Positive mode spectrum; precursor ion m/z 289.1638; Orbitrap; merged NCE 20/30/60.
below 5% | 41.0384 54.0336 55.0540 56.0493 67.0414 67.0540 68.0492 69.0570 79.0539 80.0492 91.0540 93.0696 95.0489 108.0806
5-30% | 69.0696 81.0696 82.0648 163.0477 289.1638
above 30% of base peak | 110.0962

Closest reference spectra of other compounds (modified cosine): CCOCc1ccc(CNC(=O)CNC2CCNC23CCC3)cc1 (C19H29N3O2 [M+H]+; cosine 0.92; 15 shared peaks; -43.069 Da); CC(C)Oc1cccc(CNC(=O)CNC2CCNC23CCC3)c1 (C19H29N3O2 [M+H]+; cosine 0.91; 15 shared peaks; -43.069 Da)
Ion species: [M+H]+
How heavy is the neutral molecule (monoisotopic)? 288.1562
Candidate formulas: C13H19F3N4 (+1.2 ppm), C8H17FN10O (-1.9 ppm), C15H25FO2S (+2.1 ppm), C10H20F4N4O (-2.8 ppm), C10H21ClN8 (-4.3 ppm); 7 CHNOPSFCl formulas within 5 ppm
Elemental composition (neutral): C13H19F3N4
Interpreted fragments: 163.0477 C6H6F3N2+, 110.0962 C7H12N+, 82.0648 C5H8N+
Structural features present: secondary amine, pyrrolidine, pyrazole, trifluoromethyl
Deduced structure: Cn1nc(C(F)(F)F)cc1CNC1CCNC12CCC2
